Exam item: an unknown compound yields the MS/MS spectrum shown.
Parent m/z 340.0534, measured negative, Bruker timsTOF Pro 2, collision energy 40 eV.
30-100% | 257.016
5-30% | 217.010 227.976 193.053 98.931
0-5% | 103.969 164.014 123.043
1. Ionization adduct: [M-H]-
2. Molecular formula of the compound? C14H16ClN3O3S
3. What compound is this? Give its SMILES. CCCc1ccc(Cl)c(S(=O)(=O)Nc2nnc(C3CC3)o2)c1
